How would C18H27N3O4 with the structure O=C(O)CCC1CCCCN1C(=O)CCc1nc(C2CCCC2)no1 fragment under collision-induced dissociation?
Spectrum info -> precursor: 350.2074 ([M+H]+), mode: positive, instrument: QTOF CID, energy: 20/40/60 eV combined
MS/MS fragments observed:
MZ = [83.061, 94.066, 100.040, 123.081, 125.035, 137.072, 140.107, 158.118, 165.066, 193.098, 240.124, 350.208]
rel = [7, 5, 7, 6, 16, 13, 88, 10, 66, 34, 12, 100]
annotation = ["C4H7N2+", "C6H8N+", "C4H6NO2+", "C8H11O+", "C5H5N2O2+", "C7H9N2O+", "C8H14NO+", "C8H16NO2+", "C8H9N2O2+", "C10H13N2O2+", "", "C18H28N3O4+"]
CCS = 186.8
